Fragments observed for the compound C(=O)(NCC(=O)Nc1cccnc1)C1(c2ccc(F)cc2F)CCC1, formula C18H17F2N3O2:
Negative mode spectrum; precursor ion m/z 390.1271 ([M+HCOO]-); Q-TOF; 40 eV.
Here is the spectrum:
148.0546 [0.144]
176.0512 [0.853]
176.0601 [0.117]
202.0296 [0.196]
204.0807 [0.148]
230.0614 [0.095]
296.0843 [1.000]
324.1114 [0.093]
Ion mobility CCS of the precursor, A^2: 186.2
